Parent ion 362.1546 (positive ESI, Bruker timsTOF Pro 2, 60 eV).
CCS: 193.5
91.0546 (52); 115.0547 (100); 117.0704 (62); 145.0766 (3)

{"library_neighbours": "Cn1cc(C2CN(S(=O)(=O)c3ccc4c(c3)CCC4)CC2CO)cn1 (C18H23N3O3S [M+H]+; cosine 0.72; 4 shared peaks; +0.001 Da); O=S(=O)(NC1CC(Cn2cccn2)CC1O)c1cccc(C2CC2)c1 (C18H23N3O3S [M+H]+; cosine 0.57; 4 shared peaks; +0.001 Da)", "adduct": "[M+H]+", "formula": "C18H23N3O3S", "diagnostic_ions": "91.0546 = benzyl/tropylium", "smiles": "O=S(=O)(Nc1nnc(CC2CCCCC2)o1)c1ccc2c(c1)CCC2"}
